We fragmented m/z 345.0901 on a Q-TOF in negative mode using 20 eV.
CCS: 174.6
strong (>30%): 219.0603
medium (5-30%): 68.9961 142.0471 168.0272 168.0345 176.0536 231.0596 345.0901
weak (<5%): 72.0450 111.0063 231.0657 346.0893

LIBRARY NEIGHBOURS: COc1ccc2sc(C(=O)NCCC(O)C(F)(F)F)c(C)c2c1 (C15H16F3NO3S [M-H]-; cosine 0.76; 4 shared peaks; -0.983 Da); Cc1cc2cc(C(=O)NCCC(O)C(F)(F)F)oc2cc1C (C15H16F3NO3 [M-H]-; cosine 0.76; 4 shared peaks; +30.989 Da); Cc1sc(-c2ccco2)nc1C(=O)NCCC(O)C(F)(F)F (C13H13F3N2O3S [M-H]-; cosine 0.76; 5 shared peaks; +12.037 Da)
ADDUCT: [M-H]-
NEUTRAL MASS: 346.0963
CANDIDATE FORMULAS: C15H17F3N2O2S (+3.2 ppm), C12H21F3N2O2S2 (-6.6 ppm), C14H25ClF2OS2 (-8.6 ppm); 97 CHNOPSFCl formulas within 10 ppm
FORMULA: C15H17F3N2O2S
SMILES: s1cc(C(C)NC(=O)NCCC(O)C(F)(F)F)c2ccccc12
NAME: 1-[1-(1-benzothiophen-3-yl)ethyl]-3-(4,4,4-trifluoro-3-hydroxybutyl)urea
